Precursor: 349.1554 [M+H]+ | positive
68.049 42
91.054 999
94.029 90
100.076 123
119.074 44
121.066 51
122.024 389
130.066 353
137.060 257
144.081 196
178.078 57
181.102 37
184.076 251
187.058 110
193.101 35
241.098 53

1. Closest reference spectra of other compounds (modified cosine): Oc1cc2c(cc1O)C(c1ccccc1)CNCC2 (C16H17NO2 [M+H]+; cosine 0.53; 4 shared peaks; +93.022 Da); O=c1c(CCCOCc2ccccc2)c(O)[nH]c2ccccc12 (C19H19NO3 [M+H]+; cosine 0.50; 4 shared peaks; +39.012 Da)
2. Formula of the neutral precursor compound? C21H20N2O3
3. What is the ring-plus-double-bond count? 13
4. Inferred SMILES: O=C(NCc1cccc(COCc2ccccc2)c1)c1cc[nH]c(=O)c1
5. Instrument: Bruker timsTOF Pro 2
6. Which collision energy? 40 eV
7. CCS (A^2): 176.6
